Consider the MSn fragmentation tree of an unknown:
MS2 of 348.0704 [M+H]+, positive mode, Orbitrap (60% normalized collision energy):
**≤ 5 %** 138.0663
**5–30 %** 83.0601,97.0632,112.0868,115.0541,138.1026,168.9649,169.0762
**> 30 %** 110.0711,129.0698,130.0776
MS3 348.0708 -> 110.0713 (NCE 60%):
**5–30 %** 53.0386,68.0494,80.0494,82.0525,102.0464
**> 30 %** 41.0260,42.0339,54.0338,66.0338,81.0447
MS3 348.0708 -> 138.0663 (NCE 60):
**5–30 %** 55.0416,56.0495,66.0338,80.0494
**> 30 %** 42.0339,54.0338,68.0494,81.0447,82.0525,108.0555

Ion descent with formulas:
C16H19BrN3O+ -(C11H11BrO)-> C5H8N3+
C16H19BrN3O+ -(C10H11Br)-> C6H8N3O+
Write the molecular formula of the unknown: C16H18BrN3O. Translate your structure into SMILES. CN(C(=O)C1(Cc2ccccc2Br)CC1)c1ccn(C)n1.
